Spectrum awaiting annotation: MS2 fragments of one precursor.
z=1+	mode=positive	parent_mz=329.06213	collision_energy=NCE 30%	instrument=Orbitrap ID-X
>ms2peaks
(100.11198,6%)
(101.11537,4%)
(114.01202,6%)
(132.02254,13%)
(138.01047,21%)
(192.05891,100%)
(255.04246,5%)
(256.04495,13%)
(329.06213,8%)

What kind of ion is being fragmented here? [M+H]+. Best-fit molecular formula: C16H13ClN4S. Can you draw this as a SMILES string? Clc1ccccc1C1Nn2c(Cc3ccccc3)nnc2S1.
